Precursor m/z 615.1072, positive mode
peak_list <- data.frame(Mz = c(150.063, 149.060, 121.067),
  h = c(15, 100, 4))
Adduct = [2M+H]+
Formula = C12H12F3NO3S
Precursor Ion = C24H25F6N2O6S2+
Rdbe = 6
Smiles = c1cc(CNC(=O)CSC(F)(F)F)cc2c1OCCO2
Instrument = Bruker timsTOF Pro 2
Collision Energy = 60 eV
Ccs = 230.7
